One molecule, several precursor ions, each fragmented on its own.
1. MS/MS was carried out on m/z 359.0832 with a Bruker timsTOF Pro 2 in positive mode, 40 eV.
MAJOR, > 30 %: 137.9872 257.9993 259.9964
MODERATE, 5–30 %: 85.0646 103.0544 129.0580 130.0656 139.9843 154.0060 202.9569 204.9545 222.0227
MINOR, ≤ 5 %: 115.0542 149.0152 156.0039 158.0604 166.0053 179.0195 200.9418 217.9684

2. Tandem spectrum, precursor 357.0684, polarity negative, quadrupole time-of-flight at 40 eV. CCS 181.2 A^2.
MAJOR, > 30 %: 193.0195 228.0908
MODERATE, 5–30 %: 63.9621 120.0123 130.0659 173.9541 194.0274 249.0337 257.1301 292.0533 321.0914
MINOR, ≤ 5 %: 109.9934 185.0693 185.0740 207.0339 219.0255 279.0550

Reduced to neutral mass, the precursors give 358.0759 from 359.0832 as [M+H]+, 358.0757 from 357.0684 as [M-H]-.
Formula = C15H19ClN2O4S
Fragments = from the [M+H]+ precursor, 257.9993 C10H9ClNO3S+, 222.0227 C10H8NO3S+, 202.9569 C7H4ClO3S+, 154.0060 C7H5ClNO+, 85.0646 C5H9O+
Smiles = O=C(NCC1CCCO1)c1ccc(Cl)c(S(=O)(=O)NC2CC2)c1
Name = 4-chloro-3-(cyclopropylsulfamoyl)-N-[(oxolan-2-yl)methyl]benzamide
